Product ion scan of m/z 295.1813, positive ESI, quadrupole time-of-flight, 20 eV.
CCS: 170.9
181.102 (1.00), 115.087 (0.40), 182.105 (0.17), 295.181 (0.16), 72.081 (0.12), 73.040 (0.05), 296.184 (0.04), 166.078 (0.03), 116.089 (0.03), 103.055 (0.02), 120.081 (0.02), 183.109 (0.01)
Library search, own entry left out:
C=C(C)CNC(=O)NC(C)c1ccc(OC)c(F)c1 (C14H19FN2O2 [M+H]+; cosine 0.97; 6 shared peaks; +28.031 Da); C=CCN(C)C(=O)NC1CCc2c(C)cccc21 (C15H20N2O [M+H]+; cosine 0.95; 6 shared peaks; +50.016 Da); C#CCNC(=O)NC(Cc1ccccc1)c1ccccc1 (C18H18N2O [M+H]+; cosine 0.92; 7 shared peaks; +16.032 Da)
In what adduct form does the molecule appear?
[M+H]+
Assigned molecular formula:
C19H22N2O
Determine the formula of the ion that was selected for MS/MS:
C19H23N2O+
Assigned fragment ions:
181.102 C14H13+, 115.087 C5H11N2O+, 73.040 C2H5N2O+, 72.081 C4H10N+
Which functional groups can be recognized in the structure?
urea, benzene ring
Any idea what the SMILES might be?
O=C(NCC1CC1)NC(Cc1ccccc1)c1ccccc1
